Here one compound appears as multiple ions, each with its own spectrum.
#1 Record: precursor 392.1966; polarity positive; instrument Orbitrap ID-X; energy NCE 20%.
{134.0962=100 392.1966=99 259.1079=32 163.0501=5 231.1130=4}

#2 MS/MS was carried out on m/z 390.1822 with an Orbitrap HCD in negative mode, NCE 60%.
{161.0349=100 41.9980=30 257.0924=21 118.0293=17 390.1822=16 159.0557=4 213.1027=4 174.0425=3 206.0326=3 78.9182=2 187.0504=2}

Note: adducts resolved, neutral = 391.1893 from 392.1966 as [M+H]+, 391.1895 from 390.1822 as [M-H]-.
Formula: C23H25N3O3
Fragments: from the [M-H]- precursor, 257.0924 C14H13N2O3-, 213.1027 C13H13N2O-, 161.0349 C8H5N2O2-, 159.0557 C9H7N2O-, 41.9980 CNO-
Smiles: O=C(CCCCCn1c(=O)[nH]c2ccccc2c1=O)N1CCc2ccccc2C1
